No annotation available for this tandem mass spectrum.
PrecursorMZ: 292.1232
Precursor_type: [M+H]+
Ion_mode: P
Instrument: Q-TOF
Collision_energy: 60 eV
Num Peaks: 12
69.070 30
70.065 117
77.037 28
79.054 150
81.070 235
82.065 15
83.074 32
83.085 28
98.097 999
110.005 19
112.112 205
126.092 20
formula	C13H17N5OS
smiles	O=C(Cn1nnc(-c2cccs2)n1)N1CCCCCC1
